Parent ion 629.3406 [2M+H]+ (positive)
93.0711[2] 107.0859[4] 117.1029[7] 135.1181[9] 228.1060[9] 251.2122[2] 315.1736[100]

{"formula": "C15H26N2O3S", "smiles": "CCCNC(=O)CN1C2CC3CCC2(CS1(=O)=O)C3(C)C", "instrument": "Bruker timsTOF Pro 2", "collision_energy": "stepped 20/40/60 eV", "ccs": "249.8"}
